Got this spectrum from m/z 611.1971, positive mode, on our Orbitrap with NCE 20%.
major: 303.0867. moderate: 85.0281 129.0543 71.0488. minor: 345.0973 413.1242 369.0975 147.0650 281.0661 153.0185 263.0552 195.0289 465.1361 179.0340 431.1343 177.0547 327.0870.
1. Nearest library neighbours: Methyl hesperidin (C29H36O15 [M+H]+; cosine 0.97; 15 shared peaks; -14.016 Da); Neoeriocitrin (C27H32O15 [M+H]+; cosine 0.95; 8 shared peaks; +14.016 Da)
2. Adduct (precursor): [M+H]+
3. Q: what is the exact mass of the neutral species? 610.1898
4. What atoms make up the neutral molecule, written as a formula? C28H34O15
5. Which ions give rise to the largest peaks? 303.0867 C16H15O6+, 129.0543 C6H9O3+, 85.0281 C4H5O2+
6. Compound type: Flavonoid glycosides
7. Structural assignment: COc1ccc(C2CC(=O)c3c(O)cc(OC4OC(CO)C(O)C(O)C4OC4OC(C)C(O)C(O)C4O)cc3O2)cc1O
8. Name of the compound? Neohesperidin
9. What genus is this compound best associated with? Citrus
